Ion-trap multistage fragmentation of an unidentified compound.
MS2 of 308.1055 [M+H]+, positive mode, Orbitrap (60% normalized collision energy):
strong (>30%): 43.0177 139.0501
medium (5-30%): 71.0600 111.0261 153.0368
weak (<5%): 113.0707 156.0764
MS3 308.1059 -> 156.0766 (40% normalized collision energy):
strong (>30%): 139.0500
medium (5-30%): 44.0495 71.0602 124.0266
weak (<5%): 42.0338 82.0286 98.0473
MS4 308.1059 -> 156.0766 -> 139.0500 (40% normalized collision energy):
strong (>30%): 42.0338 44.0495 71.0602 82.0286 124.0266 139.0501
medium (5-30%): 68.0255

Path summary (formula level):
C14H18N3O3S+ -(C8H8OS)-> C6H10N3O2+ -(H3N)-> C6H7N2O2+
{"formula": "C14H17N3O3S", "smiles": "COc1nn(C)cc1C(=O)NCCc1ccc(C(C)=O)s1"}
